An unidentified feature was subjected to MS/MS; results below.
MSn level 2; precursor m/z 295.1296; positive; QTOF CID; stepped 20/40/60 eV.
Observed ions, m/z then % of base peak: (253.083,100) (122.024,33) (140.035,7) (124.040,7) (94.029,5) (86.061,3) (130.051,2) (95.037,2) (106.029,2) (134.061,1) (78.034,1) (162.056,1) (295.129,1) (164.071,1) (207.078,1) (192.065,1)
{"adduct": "[M+H]+", "neutral_losses": "C3H6 (propene) to 253.083", "formula": "C14H18N2O5", "smiles": "OC(=O)C1COCCN1C(=O)c1ccc(OC(C)C)nc1"}
